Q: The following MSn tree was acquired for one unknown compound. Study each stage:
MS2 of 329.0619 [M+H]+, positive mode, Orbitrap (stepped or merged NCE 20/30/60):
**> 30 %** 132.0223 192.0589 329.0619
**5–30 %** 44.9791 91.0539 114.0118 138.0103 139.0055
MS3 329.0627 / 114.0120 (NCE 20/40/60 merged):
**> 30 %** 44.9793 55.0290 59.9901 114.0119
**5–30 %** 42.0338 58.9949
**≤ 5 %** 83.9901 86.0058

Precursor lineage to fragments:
C16H14ClN4S+, minus C13H10ClN gives C3H4N3S+
Formula: C16H13ClN4S
Smiles: Clc1ccccc1C1Nn2c(Cc3ccccc3)nnc2S1
